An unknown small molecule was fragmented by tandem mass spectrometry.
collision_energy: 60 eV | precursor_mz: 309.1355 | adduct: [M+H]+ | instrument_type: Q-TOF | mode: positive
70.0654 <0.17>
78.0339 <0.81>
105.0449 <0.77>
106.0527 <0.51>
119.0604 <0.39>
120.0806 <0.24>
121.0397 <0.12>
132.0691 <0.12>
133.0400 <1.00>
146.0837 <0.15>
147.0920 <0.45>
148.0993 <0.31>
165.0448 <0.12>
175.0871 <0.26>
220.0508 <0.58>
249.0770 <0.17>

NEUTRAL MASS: 308.1273
PRECURSOR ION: C17H17N4O2+
FRAGMENTS: 220.0508 C13H6N3O+, 133.0400 C7H5N2O+, 106.0527 C6H6N2+, 105.0449 C6H5N2+, 78.0339 C5H4N+
DIAGNOSTIC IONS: 70.0654 = pyrrolinium (proline/pyrrolidine immonium)
FORMULA: C17H16N4O2
RDBE: 12
GROUPS: amide; phenol; aniline nitrogen; nitrile; benzene ring; pyridine; pyrrolidine
SMILES: N#Cc1ccc(O)c(NC(=O)c2ccc(N3CCCC3)nc2)c1
